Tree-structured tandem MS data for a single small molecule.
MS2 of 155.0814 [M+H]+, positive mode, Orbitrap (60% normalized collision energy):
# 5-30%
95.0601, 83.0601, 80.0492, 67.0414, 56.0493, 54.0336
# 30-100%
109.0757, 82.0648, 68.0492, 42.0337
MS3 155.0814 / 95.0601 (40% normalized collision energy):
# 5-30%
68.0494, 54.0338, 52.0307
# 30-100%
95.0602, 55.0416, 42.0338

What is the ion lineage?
C7H11N2O2+, minus C2H4O2 gives C5H7N2+
- what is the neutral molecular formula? C7H10N2O2
- Propose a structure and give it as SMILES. CC(C(=O)O)c1cnn(C)c1
- Name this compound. 2-(1-methyl-1H-pyrazol-4-yl)propanoic acid
